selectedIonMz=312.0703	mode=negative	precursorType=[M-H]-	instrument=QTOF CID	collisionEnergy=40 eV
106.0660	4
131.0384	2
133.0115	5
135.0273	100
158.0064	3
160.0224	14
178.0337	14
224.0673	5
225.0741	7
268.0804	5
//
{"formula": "C17H15NO3S", "smiles": "O=C(O)c1ccc(CNC(=O)C2CSc3ccccc32)cc1"}
